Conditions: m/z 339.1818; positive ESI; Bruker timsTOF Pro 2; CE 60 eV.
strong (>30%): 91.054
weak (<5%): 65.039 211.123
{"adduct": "[M+H]+", "formula": "C19H22N4O2", "fragments": "91.054 C7H7+", "diagnostic_ions": "91.054 = benzyl/tropylium", "smiles": "O=C1CCC(C(=O)NC2CCCc3c2cnn3Cc2ccccc2)N1"}
